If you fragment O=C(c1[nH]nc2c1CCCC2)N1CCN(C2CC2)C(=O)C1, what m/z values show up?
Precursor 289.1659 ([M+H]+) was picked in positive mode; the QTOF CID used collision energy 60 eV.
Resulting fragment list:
77.0393 = 8, 80.0499 = 4, 91.0548 = 4, 94.0657 = 7, 104.0502 = 2, 106.0408 = 2, 121.0405 = 10, 121.0766 = 3, 148.0876 = 9, 149.0720 = 100
CCS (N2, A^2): 168.7
